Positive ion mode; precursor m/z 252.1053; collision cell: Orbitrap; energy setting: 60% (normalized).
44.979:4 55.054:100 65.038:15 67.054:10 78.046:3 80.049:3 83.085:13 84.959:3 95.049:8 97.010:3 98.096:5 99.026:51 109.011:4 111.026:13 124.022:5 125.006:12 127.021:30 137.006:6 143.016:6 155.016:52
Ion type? [M+H]+. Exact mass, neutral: 251.0980. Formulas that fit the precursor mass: C13H17NO2S (+0.1 ppm), C6H17N7S2 (-2.6 ppm), C10H18FNO3S (-4.5 ppm); 6 CHNOPSFCl formulas within 5 ppm. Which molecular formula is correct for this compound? C13H17NO2S. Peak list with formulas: 155.016 C7H7O2S+, 127.021 C6H7OS+, 99.026 C5H7S+, 65.038 C5H5+, 55.054 C4H7+. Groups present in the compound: carboxylic acid, tertiary amine, thiophene. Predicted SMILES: OC(=O)c1cc2c(s1)CN(C1CCCCC1)C2. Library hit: 5-cyclohexyl-5,6-dihydro-4H-thieno[2,3-c]pyrrole-2-carboxylic acid.
